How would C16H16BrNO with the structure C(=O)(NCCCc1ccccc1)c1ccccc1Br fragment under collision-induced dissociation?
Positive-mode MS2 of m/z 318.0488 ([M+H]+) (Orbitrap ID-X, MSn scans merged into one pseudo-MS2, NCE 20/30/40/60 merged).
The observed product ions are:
strong (>30%): 76.031 91.054 182.944
medium (5-30%): 50.015 75.023 94.041 154.949 172.959 318.049
weak (<5%): 65.038 66.046
